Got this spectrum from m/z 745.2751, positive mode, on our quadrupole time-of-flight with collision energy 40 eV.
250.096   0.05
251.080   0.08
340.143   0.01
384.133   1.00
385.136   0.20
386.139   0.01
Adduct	[2M+Na]+
Formula	C21H19N3O3
Precursor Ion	C42H38N6NaO6+
Rdbe	14
Groups	carboxylic acid; amide; benzene ring; pyrazole
Smiles	O=C(NC(C(=O)O)c1ccccc1)c1nn(-c2ccccc2)c2c1CCC2
